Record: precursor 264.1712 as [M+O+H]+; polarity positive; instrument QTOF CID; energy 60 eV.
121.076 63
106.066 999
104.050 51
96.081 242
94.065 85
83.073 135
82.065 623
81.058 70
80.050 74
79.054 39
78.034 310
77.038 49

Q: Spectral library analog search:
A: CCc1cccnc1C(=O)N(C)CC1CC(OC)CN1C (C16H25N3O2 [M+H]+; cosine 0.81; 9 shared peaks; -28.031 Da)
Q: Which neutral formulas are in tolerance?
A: C14H21N3O (+2.2 ppm), C12H26NO2P (-4.5 ppm), C13H26ClNO (-5.2 ppm); 5 CHNOPSFCl formulas within 10 ppm
Q: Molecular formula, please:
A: C14H21N3O
Q: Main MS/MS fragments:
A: 106.066 C7H8N+; 96.081 C6H10N+; 83.073 C5H9N+; 82.065 C5H8N+; 78.034 C5H4N+
Q: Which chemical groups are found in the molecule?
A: amide; tertiary amine; pyridine; pyrrolidine
Q: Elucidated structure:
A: CN1CCC(CC(=O)NCCc2ccccn2)C1
